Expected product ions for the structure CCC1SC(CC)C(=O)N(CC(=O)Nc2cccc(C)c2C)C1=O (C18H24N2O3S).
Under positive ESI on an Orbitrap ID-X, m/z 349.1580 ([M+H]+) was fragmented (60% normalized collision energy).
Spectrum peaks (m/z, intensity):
High, >30%	144.0837 [C7H14NS+], 127.0571 [C7H11S+], 70.0647 [C4H8N+]
Mid, 5-30%	122.0960 [C8H12N+], 115.0572 [C6H11S+], 110.0960 [C7H12N+], 99.0259 [C5H7S+], 87.0259 [C4H7S+], 81.0695, 73.0103 [C3H5S+], 71.0726 [C4H9N+], 58.0648 [C3H8N+]
